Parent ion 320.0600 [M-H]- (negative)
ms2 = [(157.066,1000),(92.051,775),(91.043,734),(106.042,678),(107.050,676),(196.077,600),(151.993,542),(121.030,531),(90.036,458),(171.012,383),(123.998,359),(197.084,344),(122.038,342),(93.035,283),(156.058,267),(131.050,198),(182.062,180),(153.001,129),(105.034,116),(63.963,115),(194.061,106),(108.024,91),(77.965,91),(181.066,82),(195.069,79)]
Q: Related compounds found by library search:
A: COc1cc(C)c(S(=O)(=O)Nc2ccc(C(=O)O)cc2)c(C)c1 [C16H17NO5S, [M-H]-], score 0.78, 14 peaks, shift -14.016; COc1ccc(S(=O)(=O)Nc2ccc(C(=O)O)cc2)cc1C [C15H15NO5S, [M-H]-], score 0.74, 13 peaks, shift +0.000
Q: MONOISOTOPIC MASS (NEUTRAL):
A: 321.0671
Q: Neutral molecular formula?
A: C15H15NO5S
Q: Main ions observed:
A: 171.012 C7H7O3S-; 151.993 C7H4O2S-; 121.030 C7H5O2-; 107.050 C7H7O-; 106.042 C7H6O-; 92.051 C6H6N-; 91.043 C6H5N-; 90.036 C6H4N-
Q: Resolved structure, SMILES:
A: COc1ccc(S(=O)(=O)Nc2ccc(C(=O)O)cc2)c(C)c1
Q: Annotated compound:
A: 4-(4-methoxy-2-methylbenzenesulfonamido)benzoic acid
Q: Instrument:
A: Bruker timsTOF Pro 2
Q: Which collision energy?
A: 60 eV
Q: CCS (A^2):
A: 173.5
